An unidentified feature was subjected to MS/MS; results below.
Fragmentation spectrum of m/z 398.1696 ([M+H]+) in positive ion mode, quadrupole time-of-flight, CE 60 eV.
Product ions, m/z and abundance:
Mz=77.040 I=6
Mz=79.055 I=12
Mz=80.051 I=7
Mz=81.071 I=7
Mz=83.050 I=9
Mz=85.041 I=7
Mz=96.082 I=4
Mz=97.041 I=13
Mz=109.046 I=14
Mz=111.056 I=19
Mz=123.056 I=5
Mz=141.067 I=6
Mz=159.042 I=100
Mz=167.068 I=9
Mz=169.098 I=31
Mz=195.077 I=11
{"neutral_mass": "397.1613", "formula": "C19H22F3N3O3", "rdbe": "9", "groups": "urea; benzene ring; trifluoromethyl", "smiles": "CC(CNC(=O)Nc1cc(C2CCOCC2)on1)c1ccc(C(F)(F)F)cc1", "name": "3-[5-(oxan-4-yl)-1,2-oxazol-3-yl]-1-{2-[4-(trifluoromethyl)phenyl]propyl}urea"}
